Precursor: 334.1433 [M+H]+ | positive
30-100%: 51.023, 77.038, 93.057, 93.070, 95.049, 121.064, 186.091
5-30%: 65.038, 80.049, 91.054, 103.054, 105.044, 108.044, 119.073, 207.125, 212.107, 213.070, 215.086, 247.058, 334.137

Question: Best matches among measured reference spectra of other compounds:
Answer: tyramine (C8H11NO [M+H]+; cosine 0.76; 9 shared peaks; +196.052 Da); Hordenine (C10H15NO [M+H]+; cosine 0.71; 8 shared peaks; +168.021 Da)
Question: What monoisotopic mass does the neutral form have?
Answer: 333.1365
Question: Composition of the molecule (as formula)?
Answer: C21H19NO3
Question: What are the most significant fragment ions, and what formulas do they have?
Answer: 212.107 C14H14NO+; 186.091 C12H12NO+; 121.064 C8H9O+; 95.049 C6H7O+; 93.070 C7H9+; 93.057 C6H7N+; 80.049 C5H6N+; 77.038 C6H5+
Question: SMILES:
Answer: CC(Oc1ccccc1)C(=O)Nc1ccccc1Oc1ccccc1
Question: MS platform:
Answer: Orbitrap ID-X, MSn scans merged into one pseudo-MS2
Question: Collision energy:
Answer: merged NCE 20/30/40/60
